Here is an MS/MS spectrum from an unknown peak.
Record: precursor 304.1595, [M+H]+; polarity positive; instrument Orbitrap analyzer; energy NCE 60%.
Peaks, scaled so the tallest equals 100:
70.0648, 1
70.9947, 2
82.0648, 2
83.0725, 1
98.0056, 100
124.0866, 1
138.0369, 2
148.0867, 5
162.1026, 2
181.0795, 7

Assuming [M+H]+, what neutral mass results? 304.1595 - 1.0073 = 303.1522 Da.
Candidates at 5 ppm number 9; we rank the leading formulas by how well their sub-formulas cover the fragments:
C15H21N5S +1.5 ppm, 100%
C12H22FN5OS -2.3 ppm, 100%
C14H26ClN3S -4.5 ppm, 94%
C13H23FN3O2P +3.4 ppm, 16%
C14H23ClFN3O +2.8 ppm, 10%
Tie-break: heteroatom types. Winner C15H21N5S (+1.5 ppm, RDBE 8); runner-up C12H22FN5OS needs more element kinds.
So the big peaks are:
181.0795 C9H13N2S+, loss of C6H9N3
148.0867 C8H10N3+, loss of C7H12N2S
98.0056 C4H4NS+, loss of C11H18N4
Substructure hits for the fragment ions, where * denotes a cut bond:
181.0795 *C1CCCN(Cc2cncs2)C1
98.0056 *Cc1cncs1
These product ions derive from Cc1cnc(N(C)C2CCCN(Cc3cncs3)C2)nc1, molecular formula C15H21N5S.
